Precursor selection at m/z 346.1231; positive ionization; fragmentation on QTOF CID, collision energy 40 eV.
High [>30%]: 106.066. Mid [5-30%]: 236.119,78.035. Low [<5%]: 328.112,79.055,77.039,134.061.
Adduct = [M+H]+
Formula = C17H19N3O3S
Smiles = CCc1cccnc1C(=O)Nc1cccc(N2CCCS2(=O)=O)c1
